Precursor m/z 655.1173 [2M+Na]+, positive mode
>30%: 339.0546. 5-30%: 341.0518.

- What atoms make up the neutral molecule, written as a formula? C13H17ClN2O3S
- Instrument: Bruker timsTOF Pro 2
- Which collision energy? 20 eV
- Collision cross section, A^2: 233.5
